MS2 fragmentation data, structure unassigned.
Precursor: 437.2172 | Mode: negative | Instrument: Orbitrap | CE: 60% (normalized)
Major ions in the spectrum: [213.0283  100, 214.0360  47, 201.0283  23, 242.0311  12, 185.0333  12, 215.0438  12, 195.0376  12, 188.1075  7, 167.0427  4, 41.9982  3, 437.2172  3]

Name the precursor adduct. [M-H]-
Chemical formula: C22H29F3N4O2
Best-matching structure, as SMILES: CC(C(=O)N1CC(=O)Nc2cc(C(F)(F)F)ccc21)N1CCCC2(CCN(C)CC2)C1
